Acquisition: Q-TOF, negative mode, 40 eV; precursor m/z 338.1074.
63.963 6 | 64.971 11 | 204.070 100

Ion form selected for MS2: [M-H]-. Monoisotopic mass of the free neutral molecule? 339.1140. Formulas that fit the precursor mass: C8H21Cl2F2N7O (-1.8 ppm), C16H21NO5S (+1.9 ppm), C12H22F5NS2 (+9.7 ppm); 65 CHNOPSFCl formulas within 10 ppm. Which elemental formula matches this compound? C16H21NO5S. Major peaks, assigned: 204.070 C8H14NO3S-; 64.971 HO2S-; 63.963 O2S-. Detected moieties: carboxylic acid, sulfonamide, benzene ring, morpholine. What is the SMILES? Cc1ccc(S(=O)(=O)N2CCOC(C)(C3CC3)C2)cc1C(=O)O. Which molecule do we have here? 5-[(2-cyclopropyl-2-methylmorpholin-4-yl)sulfonyl]-2-methylbenzoic acid.
